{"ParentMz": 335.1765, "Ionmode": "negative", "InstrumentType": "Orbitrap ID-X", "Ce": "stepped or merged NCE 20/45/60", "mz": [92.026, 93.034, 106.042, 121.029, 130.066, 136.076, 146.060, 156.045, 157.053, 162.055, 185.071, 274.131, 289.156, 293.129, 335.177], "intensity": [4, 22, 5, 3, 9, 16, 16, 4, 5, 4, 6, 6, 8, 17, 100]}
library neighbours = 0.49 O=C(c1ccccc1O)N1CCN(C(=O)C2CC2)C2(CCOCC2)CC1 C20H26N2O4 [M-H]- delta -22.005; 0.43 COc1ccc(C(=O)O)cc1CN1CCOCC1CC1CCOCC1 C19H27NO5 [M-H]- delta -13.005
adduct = [M-H]-
candidate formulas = C21H24N2O2 (0.0 ppm), C14H24N8S (-2.0 ppm), C16H27F3N2S (-2.8 ppm), C16H24F4N2O (+3.9 ppm); 16 CHNOPSFCl formulas within 5 ppm
formula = C21H24N2O2
fragments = 293.129 C18H17N2O2-; 185.071 C11H9N2O-; 157.053 C10H7NO-; 146.060 C9H8NO-; 136.076 C8H10NO-; 130.066 C9H8N-; 106.042 C7H6O-; 93.034 C6H5O-
smiles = CC(C)Oc1cccc(CN(C)C(=O)Cc2c[nH]c3ccccc23)c1
